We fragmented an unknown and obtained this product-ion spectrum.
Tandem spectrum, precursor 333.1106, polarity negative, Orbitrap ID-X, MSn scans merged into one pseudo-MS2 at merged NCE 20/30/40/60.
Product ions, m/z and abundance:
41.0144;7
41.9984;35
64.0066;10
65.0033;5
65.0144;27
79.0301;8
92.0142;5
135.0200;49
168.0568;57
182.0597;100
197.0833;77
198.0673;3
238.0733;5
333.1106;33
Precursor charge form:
[M-H]-
So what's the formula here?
C17H14N6O2
Substructure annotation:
amide; benzene ring; pyridine; pyrazole
Identify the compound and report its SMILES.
Cn1nc(-c2ccccc2)c2c(NC(=O)c3cncc(O)c3)[nH]nc21
